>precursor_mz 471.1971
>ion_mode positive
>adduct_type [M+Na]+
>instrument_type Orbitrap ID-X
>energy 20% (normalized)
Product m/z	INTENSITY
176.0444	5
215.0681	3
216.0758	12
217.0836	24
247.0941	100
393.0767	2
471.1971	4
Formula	C24H32O8
Fragments	247.0941 C12H16NaO4+, 217.0836 C11H14NaO3+, 216.0758 C11H13NaO3+, 176.0444 C8H9NaO3+
Np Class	Shikimates and Phenylpropanoids; Lignans; Neolignans
Smiles	O(C)C1=CC2(CC=C)C(C3C(C=CC)=CC2(OC)C(=O)C3(OC)OC)C(OC)(OC)C1=O
Name	Isoasatone A
Main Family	Aristolochiaceae
